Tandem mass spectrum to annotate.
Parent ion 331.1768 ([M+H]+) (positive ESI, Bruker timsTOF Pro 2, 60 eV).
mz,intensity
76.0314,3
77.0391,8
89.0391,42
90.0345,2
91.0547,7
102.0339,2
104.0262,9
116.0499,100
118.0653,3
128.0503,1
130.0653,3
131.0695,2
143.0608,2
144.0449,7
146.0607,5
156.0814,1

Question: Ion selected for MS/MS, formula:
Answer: C17H23N4O3+
Question: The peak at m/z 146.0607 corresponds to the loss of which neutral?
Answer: C8H15N3O2
Question: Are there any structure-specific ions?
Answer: 77.0391 = phenyl
Question: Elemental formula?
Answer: C17H22N4O3
Question: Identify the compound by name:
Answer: 6-(methoxymethyl)-2,2-dimethyl-4-[2-(1H-1,2,3-triazol-1-yl)benzoyl]morpholine
Question: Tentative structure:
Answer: COCC1CN(C(=O)c2ccccc2-n2ccnn2)CC(C)(C)O1
